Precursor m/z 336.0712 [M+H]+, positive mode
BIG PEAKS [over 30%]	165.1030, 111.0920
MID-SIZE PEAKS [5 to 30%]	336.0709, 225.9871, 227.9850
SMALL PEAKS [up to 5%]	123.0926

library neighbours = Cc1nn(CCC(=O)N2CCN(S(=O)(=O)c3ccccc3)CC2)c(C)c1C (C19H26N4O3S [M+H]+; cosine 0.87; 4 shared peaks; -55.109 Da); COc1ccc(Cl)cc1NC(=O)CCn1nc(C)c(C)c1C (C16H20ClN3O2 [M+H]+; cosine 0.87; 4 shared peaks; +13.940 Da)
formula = C15H18BrN3O
precursor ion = C15H19BrN3O+
groups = amide; benzene ring; pyrazole; aryl bromide
name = N-(4-bromophenyl)-3-(3,4,5-trimethyl-1H-pyrazol-1-yl)propanamide
smiles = Cc1nn(CCC(=O)Nc2ccc(Br)cc2)c(C)c1C
instrument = Bruker timsTOF Pro 2
collision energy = 20 eV
ccs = 176.3
